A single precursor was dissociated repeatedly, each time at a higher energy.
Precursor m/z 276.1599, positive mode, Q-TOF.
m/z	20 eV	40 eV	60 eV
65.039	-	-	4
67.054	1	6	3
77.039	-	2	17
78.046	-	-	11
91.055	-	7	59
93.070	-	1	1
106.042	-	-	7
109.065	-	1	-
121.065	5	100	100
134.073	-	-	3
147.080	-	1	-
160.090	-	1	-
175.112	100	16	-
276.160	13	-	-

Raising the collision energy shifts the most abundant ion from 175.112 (C12H15O+) to 121.065 (C8H9O+).
Adduct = [M+H]+
Formula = C16H21NO3
Smiles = COc1cccc(C2(C(=O)N3CC(O)C3)CCCC2)c1
